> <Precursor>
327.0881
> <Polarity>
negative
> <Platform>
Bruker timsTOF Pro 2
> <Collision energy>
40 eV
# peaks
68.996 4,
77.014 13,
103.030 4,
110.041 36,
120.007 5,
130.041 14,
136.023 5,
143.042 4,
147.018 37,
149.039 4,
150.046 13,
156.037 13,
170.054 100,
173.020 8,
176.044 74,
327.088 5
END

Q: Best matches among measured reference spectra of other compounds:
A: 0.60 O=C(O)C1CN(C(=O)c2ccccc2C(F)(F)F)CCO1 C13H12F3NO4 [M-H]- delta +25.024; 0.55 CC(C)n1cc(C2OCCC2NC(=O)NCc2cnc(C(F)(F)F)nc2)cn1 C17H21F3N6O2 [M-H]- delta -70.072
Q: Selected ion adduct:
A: [M-H]-
Q: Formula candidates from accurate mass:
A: C9H10F2N10O2 (-0.8 ppm), C14H12F4N4O (+2.0 ppm), C10H20N2O8S (+4.1 ppm), C15H21Cl2F3 (-5.7 ppm); 73 CHNOPSFCl formulas within 10 ppm
Q: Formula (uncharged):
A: C14H12F4N4O
Q: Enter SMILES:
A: CN(CC(=O)Nc1cccc(F)c1)c1nccc(C(F)(F)F)n1
